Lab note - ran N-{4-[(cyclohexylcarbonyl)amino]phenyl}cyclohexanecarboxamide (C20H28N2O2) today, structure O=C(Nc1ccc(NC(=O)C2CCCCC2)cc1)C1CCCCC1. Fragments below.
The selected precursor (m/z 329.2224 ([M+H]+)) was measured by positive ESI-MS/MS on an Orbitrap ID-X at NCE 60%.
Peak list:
strong (>30%): 55.054 83.085 109.076 219.149
medium (5-30%): 97.076 122.071 233.120
weak (<5%): 108.068
